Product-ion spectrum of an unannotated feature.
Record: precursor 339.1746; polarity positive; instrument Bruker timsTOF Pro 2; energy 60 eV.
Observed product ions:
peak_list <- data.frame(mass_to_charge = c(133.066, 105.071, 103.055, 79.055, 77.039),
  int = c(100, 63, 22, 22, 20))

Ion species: [M+H]+. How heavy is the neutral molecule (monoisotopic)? 338.1664. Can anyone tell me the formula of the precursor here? C17H27N2O3S+. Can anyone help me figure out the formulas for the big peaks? 133.066 C9H9O+, 105.071 C8H9+, 103.055 C8H7+, 79.055 C6H7+, 77.039 C6H5+. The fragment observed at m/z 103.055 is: C8H7+. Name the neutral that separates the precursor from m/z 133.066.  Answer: C8H18N2O2S. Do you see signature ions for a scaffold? 77.039 = phenyl. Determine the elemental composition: C17H26N2O3S. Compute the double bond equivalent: 6. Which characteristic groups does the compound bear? tertiary amine, sulfonamide, benzene ring, piperidine. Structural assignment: C(CNS(C)(=O)=O)C1CCCCN1Cc1cccc2c1OCC2.
